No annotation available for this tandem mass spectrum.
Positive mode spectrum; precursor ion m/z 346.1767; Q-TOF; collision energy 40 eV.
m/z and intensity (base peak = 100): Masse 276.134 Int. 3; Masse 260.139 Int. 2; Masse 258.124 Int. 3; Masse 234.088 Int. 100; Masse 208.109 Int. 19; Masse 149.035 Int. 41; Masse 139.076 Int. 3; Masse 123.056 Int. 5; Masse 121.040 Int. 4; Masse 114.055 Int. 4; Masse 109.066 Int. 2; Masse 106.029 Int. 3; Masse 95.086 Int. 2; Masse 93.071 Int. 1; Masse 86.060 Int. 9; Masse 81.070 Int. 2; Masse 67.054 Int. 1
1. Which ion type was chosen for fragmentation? [M+H]+
2. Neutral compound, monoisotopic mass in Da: 345.1689
3. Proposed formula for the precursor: C18H24N3O4+
4. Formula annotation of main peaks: 258.124 C14H16N3O2+; 234.088 C11H12N3O3+; 208.109 C10H14N3O2+; 149.035 C7H5N2O2+; 123.056 C6H7N2O+; 121.040 C6H5N2O+; 114.055 C5H8NO2+; 86.060 C4H8NO+
5. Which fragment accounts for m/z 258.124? C14H16N3O2+
6. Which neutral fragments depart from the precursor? C4H8O2 (C4H8O2) to 258.124
7. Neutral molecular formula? C18H23N3O4
8. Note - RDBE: 9
9. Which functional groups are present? amide, pyridine, morpholine
10. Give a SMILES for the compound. O1CCC(C(=O)Nc2ccc(C(=O)N3CCOCC3)cn2)C1C1CC1
11. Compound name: rac-(2R,3S)-2-cyclopropyl-N-[5-(morpholine-4-carbonyl)pyridin-2-yl]oxolane-3-carboxamide
